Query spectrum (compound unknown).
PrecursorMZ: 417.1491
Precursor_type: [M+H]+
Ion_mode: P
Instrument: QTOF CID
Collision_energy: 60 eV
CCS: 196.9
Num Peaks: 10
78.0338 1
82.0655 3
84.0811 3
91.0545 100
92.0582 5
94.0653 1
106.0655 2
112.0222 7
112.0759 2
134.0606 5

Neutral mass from [M+H]+: 417.1491 - 1.0073 = 416.1418 Da.
The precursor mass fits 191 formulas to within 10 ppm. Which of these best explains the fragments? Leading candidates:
C22H20N6OS -0.3 ppm, 100%
C16H19F3N6O4 -0.4 ppm, 100%
C14H24N8O3S2 +1.3 ppm, 100%
C21H24N2O5S +3.0 ppm, 100%
Product-ion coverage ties C21H24N2O5S with C22H20N6OS; formula assigned as C21H24N2O5S (+3.0 ppm, RDBE 11).
Interpreting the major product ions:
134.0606 C8H8NO+, loss of C13H17NO4S
112.0222 C5H6NS+, loss of C16H19NO5
91.0545 C7H7+, loss of C14H18N2O5S; benzyl/tropylium
84.0811 C5H10N+, loss of C16H15NO5S; tetrahydropyridinium (piperidine type)
82.0655 C5H8N+, loss of C16H17NO5S
Structural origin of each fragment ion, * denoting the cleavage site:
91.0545 *Cc1ccccc1
84.0811 *C1CCN(*)CC1
82.0655 *C1CCN(*)CC1
Confirmed: Cc1cc(NC(=O)C2CCN(S(=O)(=O)Cc3ccccc3)CC2)ccc1C(=O)O (C21H24N2O5S).
